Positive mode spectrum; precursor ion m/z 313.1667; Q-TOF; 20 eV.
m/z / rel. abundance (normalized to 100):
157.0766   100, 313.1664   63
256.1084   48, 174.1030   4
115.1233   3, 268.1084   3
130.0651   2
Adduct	[M+H]+
Formula	C17H20N4O2
Rdbe	10
Smiles	CCN1CC(C(=O)NCc2ccccc2-n2cccn2)CC1=O
